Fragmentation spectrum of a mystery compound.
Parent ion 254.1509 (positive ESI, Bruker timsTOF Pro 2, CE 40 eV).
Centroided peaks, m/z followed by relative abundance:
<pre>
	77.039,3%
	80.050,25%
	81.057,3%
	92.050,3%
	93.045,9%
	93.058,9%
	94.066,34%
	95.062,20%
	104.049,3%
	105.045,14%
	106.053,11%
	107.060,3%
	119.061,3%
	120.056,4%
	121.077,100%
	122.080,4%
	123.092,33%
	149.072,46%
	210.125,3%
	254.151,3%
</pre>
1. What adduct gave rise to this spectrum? [M+H]+
2. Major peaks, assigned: 149.072 C8H9N2O+; 123.092 C7H11N2+; 121.077 C7H9N2+; 105.045 C6H5N2+; 95.062 C5H7N2+
3. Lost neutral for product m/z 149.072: C4H11NO2
4. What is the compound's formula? C12H19N3O3
5. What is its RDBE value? 5
6. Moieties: amide; alcohol; pyrazole
7. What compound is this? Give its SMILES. CC1OC(C)Cc2c1nn(C)c2C(=O)NCCO
